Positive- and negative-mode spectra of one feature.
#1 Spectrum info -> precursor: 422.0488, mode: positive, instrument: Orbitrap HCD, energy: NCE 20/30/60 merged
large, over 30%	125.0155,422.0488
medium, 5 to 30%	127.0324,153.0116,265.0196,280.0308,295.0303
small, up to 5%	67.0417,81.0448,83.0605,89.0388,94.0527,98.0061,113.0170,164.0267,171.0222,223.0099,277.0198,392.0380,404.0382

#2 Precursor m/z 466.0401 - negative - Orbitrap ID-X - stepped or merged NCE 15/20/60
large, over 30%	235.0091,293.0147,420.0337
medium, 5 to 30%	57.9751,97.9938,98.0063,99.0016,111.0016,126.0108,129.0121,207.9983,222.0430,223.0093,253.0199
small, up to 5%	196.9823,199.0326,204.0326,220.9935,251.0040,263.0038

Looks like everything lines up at 421.0415 from 422.0488 as [M+H]+; 421.0419 from 466.0401 as [M+HCOO]- neutral.
Formula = C19H17Cl2N3O2S
Fragments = from the [M+H]+ precursor, 295.0303 C13H12ClN2O2S+; 265.0196 C12H10ClN2OS+; 153.0116 C6H5N2OS+; 127.0324 C5H7N2S+; 125.0155 C7H6Cl+
Smiles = O=C(CSc1ncc(CO)n1Cc1ccc(Cl)cc1)Nc1cccc(Cl)c1
